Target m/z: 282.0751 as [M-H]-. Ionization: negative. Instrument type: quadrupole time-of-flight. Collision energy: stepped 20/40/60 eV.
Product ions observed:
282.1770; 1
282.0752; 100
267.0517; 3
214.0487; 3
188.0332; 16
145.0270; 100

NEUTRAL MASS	283.0820
PRECURSOR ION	C14H11F3NO2-
FRAGMENTS	267.0517 C13H8F3NO2-, 188.0332 C8H5F3NO-, 145.0270 C7H4F3-
NEUTRAL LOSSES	CH3 (a methyl radical) to 267.0517
FORMULA	C14H12F3NO2
RDBE	8
GROUPS	amide, benzene ring, furan, trifluoromethyl
SMILES	CC(NC(=O)c1ccc(C(F)(F)F)cc1)c1ccco1
